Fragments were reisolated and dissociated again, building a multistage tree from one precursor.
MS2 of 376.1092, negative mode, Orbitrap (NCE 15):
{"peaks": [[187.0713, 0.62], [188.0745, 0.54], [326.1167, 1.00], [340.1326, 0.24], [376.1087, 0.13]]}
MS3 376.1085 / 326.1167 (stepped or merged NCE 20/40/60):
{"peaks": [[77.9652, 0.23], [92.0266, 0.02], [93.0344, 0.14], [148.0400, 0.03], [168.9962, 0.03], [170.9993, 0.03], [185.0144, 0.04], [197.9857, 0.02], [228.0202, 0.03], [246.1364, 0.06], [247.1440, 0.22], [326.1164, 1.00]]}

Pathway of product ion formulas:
C15H23ClN3O4S-, minus CH3Cl gives C14H20N3O4S-
Adduct	[M+Cl]-
Formula	C15H23N3O4S
Name	Levosulpiride
Smiles	CCN1CCCC1CNC(=O)c1cc(S(N)(=O)=O)ccc1OC
